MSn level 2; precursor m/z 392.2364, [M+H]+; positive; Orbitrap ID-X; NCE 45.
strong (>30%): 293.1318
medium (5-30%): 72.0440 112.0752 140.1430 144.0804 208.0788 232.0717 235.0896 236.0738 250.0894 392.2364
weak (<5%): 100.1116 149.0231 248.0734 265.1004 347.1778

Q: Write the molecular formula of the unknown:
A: C21H33N3O2S
Q: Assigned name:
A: N2,N2-DIMETHYL-N5-[3-(4-METHYLPIPERIDIN-1-YL)PROPYL]-4,5,6,7-TETRAHYDRO-1-BENZOTHIOPHENE-2,5-DICARBOXAMIDE
Q: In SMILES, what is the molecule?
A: CC1CCN(CCCNC(=O)C2CCc3sc(C(=O)N(C)C)cc3C2)CC1
